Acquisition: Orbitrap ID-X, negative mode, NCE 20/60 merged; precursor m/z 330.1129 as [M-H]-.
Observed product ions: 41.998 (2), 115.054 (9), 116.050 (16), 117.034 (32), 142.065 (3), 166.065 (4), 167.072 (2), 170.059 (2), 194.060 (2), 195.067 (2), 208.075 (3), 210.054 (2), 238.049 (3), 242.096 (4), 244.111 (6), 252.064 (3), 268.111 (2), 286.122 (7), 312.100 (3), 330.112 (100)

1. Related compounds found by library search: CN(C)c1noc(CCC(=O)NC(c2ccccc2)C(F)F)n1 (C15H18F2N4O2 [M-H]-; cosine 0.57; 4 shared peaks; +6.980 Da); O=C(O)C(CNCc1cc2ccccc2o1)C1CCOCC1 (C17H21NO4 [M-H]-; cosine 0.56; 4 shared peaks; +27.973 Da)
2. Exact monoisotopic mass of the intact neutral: 331.1208
3. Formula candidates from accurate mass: C21H17NO3 (-2.0 ppm), C13H19ClFN5O2 (-2.9 ppm), C14H17N7OS (-4.1 ppm), C16H20F3NOS (-4.8 ppm); 30 CHNOPSFCl formulas within 5 ppm
4. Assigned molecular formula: C21H17NO3
5. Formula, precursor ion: C21H16NO3-
6. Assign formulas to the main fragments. 286.122 C20H16NO-, 242.096 C18H12N-, 115.054 C9H7-
7. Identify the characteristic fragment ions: 41.998 = cyanate
8. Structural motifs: ketone; benzene ring; pyridine
9. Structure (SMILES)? O=C1CC(c2ccccc2)Cc2[nH]c(=O)c(-c3ccccc3)c(O)c21
